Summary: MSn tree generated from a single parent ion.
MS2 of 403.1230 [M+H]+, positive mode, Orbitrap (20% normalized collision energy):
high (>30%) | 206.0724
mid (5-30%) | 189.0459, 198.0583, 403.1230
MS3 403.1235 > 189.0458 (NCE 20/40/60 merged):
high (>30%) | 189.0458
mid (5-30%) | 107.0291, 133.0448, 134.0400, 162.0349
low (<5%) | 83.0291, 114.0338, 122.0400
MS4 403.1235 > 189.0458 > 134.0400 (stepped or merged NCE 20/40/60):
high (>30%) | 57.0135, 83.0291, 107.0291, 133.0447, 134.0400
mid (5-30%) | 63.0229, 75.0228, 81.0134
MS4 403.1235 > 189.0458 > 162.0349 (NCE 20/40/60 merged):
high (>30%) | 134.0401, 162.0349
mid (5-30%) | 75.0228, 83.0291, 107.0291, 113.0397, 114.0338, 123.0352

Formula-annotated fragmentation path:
C19H20FN4O3S+ -(C9H14N2O2S)-> C10H6FN2O+ -(C2HNO)-> C8H5FN+
C19H20FN4O3S+ -(C9H14N2O2S)-> C10H6FN2O+ -(CHN)-> C9H5FNO+
Formula	C19H19FN4O3S
Smiles	CNS(=O)(=O)c1cccc(C(C)NC(=O)c2cn[nH]c2-c2ccccc2F)c1
